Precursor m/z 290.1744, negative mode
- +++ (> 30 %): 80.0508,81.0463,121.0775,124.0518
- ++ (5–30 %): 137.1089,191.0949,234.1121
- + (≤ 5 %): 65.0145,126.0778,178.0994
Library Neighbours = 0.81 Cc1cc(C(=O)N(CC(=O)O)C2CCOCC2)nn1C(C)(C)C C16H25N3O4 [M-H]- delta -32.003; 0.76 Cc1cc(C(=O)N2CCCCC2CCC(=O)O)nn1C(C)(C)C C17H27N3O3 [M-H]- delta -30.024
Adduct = [M-H]-
Formula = C13H21N7O
Smiles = Cc1cc(C(=O)NCC(C)c2nnn[nH]2)nn1C(C)(C)C
Instrument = Bruker timsTOF Pro 2
Collision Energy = 40 eV
Ccs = 179.0
